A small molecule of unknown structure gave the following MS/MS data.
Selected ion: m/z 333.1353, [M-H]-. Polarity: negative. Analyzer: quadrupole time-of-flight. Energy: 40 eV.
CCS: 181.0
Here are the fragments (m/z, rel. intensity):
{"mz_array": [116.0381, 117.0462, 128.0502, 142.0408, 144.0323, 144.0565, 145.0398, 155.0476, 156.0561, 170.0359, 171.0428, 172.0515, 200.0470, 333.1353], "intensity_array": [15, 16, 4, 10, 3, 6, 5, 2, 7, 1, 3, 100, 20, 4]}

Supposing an [M-H]- ion, M works out to 333.1353 + 1.0073 = 334.1426 Da.
Formula: C19H18N4O2, -1.2 ppm, RDBE 13 (one of 54 candidates at 10 ppm).
With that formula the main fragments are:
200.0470 C10H6N3O2-, loss of C9H11N
172.0515 C9H6N3O-, loss of C10H11NO
156.0561 C9H6N3-, loss of C10H11NO2
145.0398 C8H5N2O-, loss of C11H12N2O
144.0565 C8H6N3-, loss of C11H11NO2
142.0408 C8H4N3-, loss of C11H13NO2
128.0502 C9H6N-, loss of C10H11N3O2
117.0462 C7H5N2-, loss of C12H12N2O2
116.0381 C7H4N2-, loss of C12H13N2O2
Substructures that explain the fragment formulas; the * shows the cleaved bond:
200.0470 *C(=O)CNC(=O)c1ccc2[nH]ncc2c1
172.0515 *CNC(=O)c1ccc2[nH]ncc2c1
145.0398 *C(=O)c1ccc2[nH]ncc2c1
117.0462 *c1ccc2[nH]ncc2c1
Solution: N-[2-oxo-2-(1,2,3,4-tetrahydroquinolin-1-yl)ethyl]-1H-indazole-5-carboxamide (C19H18N4O2), SMILES O=C(NCC(=O)N1CCCc2ccccc21)c1ccc2[nH]ncc2c1.
